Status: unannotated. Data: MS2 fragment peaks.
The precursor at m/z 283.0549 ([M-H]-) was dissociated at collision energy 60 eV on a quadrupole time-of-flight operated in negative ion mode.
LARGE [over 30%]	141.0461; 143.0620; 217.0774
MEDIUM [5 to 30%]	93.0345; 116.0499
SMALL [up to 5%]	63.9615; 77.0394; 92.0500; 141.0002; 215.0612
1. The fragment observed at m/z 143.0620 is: C9H7N2-
2. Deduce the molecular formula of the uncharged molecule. C15H12N2O2S
3. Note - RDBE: 11
4. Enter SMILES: O=S(=O)(Nc1ccc2ncccc2c1)c1ccccc1
5. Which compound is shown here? N-(quinolin-6-yl)benzenesulfonamide
